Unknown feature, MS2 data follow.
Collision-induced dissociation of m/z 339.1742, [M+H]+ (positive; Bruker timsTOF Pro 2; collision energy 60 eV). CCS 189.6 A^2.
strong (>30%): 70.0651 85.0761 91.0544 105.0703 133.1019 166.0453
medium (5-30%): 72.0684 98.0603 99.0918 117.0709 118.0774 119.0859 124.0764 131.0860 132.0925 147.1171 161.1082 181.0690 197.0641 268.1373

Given [M+H]+, one obtains M = 339.1742 - 1.0073 = 338.1669 Da.
The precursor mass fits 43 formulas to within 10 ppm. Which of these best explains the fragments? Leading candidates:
C17H26N2O3S +1.5 ppm, 98%
C11H27N6O2PS +4.6 ppm, 90%
C10H23FN8O2S +6.1 ppm, 93%
C15H25F3N2OS +8.7 ppm, 88%
C17H26N2O3S accounts for the largest share of fragment intensity and is selected (+1.5 ppm, RDBE 6).
Which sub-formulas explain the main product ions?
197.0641 C10H13O2S+, loss of C7H14N2O
181.0690 C10H13OS+, loss of C7H14N2O2
166.0453 C9H10OS+, loss of C8H17N2O2
133.1019 C10H13+, loss of C7H14N2O3S
99.0918 C5H11N2+, loss of C12H16O3S
98.0603 C5H8NO+, loss of C12H19NO2S
85.0761 C4H9N2+, loss of C13H18O3S
72.0684 C3H8N2+, loss of C14H19O3S
70.0651 C4H8N+, loss of C13H19NO3S
Each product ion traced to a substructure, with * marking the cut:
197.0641 *S(=O)(=O)c1ccc(C(C)(C)C)cc1
133.1019 *c1ccc(C(C)(C)C)cc1
98.0603 *CCNC(=O)CC*
We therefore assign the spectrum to CC(C)(C)c1ccc(S(=O)(=O)CCN2CCNC(=O)CC2)cc1, a compound of formula C17H26N2O3S.
